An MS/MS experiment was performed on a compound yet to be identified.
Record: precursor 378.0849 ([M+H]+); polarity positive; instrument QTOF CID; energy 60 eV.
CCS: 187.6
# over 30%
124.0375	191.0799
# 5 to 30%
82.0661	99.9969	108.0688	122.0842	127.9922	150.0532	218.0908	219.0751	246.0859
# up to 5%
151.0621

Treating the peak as [M+H]+ leaves a neutral of 378.0849 - 1.0073 = 377.0776 Da.
Of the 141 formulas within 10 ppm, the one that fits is C13H14F3N5O3S (+1.8 ppm, RDBE 8).
What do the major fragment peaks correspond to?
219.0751 C9H10F3N2O+, loss of C4H5N3O2S
218.0908 C9H11F3N3+, loss of C4H4N2O3S
191.0799 C8H10F3N2+, loss of C5H5N3O3S
99.9969 C2H2N3S+, loss of C11H13F3N2O3
Candidate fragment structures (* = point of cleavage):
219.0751 *C(=O)Cc1c(C)nn(CC(F)(F)F)c1C
191.0799 *Cc1c(C)nn(CC(F)(F)F)c1C
99.9969 *Nc1nc(*)ns1
Everything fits COC(=O)c1nsc(NC(=O)Cc2c(C)nn(CC(F)(F)F)c2C)n1, a C13H14F3N5O3S molecule.
